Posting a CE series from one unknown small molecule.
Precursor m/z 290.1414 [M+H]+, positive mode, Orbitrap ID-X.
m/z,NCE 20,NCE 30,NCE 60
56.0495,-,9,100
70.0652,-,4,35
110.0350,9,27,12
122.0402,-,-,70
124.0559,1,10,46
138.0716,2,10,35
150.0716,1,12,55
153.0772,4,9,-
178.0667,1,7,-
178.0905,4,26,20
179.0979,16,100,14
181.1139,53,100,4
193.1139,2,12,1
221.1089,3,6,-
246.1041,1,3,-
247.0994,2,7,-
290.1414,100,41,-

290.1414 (C14H17FN5O+) rules the low-energy spectrum, and 56.0495 (C3H6N+) rules the high-energy one.
1. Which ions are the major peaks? 193.1139 C11H14FN2+; 181.1139 C10H14FN2+; 179.0979 C10H12FN2+; 178.0905 C10H11FN2+; 150.0716 C9H9FN+; 138.0716 C8H9FN+; 124.0559 C7H7FN+; 122.0402 C7H5FN+
2. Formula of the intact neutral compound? C14H16FN5O
3. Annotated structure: c1ncnn1CC(=O)N1CCN(c2ccccc2F)CC1
